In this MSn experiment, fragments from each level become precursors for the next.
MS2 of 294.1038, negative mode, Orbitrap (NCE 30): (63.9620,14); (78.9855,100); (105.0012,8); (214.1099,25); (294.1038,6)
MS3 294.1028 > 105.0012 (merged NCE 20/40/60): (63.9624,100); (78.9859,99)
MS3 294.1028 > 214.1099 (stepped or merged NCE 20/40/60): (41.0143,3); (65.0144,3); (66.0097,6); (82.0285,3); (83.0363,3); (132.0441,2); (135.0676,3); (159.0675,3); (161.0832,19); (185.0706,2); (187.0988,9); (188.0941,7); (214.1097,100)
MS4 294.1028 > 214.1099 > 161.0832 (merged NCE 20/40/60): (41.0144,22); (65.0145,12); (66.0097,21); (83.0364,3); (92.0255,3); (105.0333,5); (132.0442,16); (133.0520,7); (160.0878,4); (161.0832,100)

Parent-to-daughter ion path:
C12H16N5O2S- -(C9H11N5)-> C3H5O2S-
C12H16N5O2S- -(CH4O2S)-> C11H12N5- -(C3H3N)-> C8H9N4-
{"adduct": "[M-H]-", "formula": "C12H17N5O2S", "smiles": "CCCc1cc(N2CC(S(C)(=O)=O)C2)n2ncnc2n1", "name": "3-methanesulfonyl-1-{5-propyl-[1,2,4]triazolo[1,5-a]pyrimidin-7-yl}azetidine"}
